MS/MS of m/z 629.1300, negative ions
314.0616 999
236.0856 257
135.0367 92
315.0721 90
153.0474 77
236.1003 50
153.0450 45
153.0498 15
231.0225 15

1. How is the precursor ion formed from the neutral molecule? [2M-H]-
2. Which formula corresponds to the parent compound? C12H14FN3O4S
3. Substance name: 5-fluoro-2-methanesulfonamido-N-(5-oxopyrrolidin-3-yl)benzamide
4. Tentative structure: CS(=O)(=O)Nc1ccc(F)cc1C(=O)NC1CNC(=O)C1
5. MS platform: Bruker timsTOF Pro 2
6. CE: stepped 20/40/60 eV
7. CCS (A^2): 226.3
